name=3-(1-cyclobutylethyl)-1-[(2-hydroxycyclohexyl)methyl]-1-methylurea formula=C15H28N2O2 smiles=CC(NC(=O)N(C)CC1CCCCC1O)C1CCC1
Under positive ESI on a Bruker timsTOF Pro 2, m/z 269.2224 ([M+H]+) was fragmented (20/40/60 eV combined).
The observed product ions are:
144.139; 100 C8H18NO+
126.129; 59 C8H16N+
95.086; 36 C7H11+
251.212; 30 C15H27N2O+
269.222; 17 C15H29N2O2+
67.055; 7 C5H7+
Ion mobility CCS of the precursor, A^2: 168.1
